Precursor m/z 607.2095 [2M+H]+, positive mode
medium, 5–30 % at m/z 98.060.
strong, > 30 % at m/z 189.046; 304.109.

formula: C15H14FN3O3
smiles: O=C1CCC(COC(=O)c2c[nH]nc2-c2ccc(F)cc2)N1
instrument: Bruker timsTOF Pro 2
collision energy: 20/40/60 eV combined
ccs: 223.8
